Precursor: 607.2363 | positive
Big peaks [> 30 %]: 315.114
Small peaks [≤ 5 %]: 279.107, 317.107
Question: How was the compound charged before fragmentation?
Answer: [2M+Na]+
Question: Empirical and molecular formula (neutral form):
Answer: C15H20N2O2S
Question: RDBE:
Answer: 7
Question: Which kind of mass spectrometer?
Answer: Bruker timsTOF Pro 2
Question: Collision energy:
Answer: stepped 20/40/60 eV
